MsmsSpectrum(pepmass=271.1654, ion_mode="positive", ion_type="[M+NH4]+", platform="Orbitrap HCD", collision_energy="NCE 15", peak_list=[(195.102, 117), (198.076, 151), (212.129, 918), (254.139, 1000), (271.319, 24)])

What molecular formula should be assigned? C13H19NO4
Any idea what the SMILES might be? CCC(C)C(NC(C)=O)c1cc(OC)cc(=O)o1
Known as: Campyrone A
Source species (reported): Aspergillus niger
